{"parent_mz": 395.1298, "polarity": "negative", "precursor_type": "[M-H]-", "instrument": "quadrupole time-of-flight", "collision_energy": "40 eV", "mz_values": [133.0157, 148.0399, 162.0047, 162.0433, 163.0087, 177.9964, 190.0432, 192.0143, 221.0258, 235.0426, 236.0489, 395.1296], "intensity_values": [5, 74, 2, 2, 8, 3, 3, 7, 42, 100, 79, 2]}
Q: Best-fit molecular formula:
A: C19H20N6O2S
Q: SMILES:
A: COc1ccc(-c2nnc(SCc3cn4c(C)cc(C)nc4n3)[nH]2)c(OC)c1
